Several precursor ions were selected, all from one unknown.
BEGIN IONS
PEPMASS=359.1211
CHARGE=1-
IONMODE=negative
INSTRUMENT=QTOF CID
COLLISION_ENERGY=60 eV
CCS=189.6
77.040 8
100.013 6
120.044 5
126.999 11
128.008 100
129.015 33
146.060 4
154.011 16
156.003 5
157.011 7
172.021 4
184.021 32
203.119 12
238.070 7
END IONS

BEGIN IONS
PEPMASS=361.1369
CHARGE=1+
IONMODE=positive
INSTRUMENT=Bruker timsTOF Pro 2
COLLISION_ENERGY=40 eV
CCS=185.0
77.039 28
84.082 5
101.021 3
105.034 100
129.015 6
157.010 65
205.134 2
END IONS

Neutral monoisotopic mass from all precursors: 360.1284 from 359.1211 as [M-H]-, 360.1296 from 361.1369 as [M+H]+.
{"formula": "C19H18F2N2O3", "fragments": "from the [M+H]+ precursor, 157.010 C7H3F2O2+; 129.015 C6H3F2O+; 84.082 C5H10N+", "smiles": "O=C(NC1CCN(C(=O)c2cc(F)c(O)c(F)c2)CC1)c1ccccc1"}
